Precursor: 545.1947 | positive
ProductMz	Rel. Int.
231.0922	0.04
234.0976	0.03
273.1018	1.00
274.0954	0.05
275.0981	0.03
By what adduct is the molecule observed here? [2M+H]+. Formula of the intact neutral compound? C10H16N4O3S. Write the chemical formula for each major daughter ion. 273.1018 C10H17N4O3S+. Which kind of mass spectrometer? Bruker timsTOF Pro 2. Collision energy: 20 eV. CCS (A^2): 219.0.
